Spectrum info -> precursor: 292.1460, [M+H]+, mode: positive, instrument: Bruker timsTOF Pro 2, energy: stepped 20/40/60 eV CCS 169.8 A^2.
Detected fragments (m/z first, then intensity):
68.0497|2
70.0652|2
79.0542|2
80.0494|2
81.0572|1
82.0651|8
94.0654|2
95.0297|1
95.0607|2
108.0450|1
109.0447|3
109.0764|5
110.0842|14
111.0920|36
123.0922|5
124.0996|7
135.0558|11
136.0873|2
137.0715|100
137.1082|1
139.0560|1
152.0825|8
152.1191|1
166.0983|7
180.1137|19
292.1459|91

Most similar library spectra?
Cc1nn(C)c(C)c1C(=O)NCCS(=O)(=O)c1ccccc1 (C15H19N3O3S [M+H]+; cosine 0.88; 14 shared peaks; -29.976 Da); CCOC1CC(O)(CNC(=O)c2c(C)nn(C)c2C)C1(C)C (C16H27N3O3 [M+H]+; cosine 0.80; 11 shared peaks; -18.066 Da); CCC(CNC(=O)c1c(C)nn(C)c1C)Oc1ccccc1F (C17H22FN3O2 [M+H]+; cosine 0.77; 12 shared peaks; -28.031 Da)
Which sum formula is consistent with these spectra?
C15H18FN3O2
Which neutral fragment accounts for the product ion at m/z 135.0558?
C8H12FNO
Which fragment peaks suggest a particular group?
109.0447 = fluorobenzyl
Which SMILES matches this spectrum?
O(CCNC(=O)c1c(C)nn(C)c1C)c1cccc(F)c1
